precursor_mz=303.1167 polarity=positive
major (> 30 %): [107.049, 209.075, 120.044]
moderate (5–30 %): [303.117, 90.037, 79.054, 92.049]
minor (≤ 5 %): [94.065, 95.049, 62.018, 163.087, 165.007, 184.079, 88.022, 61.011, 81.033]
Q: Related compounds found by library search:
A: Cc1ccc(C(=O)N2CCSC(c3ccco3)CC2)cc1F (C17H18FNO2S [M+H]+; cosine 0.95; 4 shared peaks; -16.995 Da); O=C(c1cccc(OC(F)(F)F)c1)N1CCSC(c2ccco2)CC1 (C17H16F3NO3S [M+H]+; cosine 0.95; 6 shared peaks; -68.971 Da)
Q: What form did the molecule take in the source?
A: [M+H]+
Q: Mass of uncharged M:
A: 302.1089
Q: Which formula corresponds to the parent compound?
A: C16H18N2O2S
Q: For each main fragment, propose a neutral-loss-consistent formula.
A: 209.075 C10H13N2OS+; 120.044 C7H6NO+; 107.049 C7H7O+
Q: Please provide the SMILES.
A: c1ccncc1CC(=O)N1CCSC(c2ccco2)CC1
Q: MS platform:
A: Orbitrap ID-X
Q: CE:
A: NCE 30%
